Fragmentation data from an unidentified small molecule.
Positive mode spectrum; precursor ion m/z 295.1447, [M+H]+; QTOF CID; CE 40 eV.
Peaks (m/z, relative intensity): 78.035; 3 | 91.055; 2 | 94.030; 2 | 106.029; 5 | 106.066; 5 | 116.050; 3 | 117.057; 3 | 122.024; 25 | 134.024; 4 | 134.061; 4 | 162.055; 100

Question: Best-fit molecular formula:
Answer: C18H18N2O2
Question: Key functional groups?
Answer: amide, benzene ring, pyridine
Question: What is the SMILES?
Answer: CC1CN(C(=O)c2cccn(C3CC3)c2=O)c2ccccc21
